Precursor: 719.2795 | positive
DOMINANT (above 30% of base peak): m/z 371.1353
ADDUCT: [2M+Na]+
FORMULA: C17H16N8O
INSTRUMENT: Bruker timsTOF Pro 2
COLLISION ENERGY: 20 eV
CCS: 252.8
